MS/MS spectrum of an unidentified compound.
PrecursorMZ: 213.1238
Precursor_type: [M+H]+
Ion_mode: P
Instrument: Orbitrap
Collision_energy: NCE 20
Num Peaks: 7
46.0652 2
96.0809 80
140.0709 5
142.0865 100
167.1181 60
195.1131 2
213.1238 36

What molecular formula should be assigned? C10H16N2O3
Molecular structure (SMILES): CCNC(=O)N1C2CCC(C2)C1C(=O)O
